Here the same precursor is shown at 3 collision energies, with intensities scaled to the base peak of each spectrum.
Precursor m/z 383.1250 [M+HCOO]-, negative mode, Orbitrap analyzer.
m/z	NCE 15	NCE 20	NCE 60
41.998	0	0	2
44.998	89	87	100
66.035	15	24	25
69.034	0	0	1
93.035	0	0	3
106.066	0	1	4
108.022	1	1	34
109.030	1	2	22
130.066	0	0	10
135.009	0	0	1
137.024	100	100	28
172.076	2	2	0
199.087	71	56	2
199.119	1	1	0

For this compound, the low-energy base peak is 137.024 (C7H5O3-) and the high-energy base peak is 44.998 (CHO2-).
Give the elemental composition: C19H18N2O4. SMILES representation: Cc1ccccc1NC(=O)NCC#CCOc1ccc2c(c1)OCO2.
